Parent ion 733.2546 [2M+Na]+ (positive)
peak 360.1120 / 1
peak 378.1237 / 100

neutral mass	355.1332
formula	C19H18FN3O3
instrument	Bruker timsTOF Pro 2
collision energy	60 eV
ccs	256.3
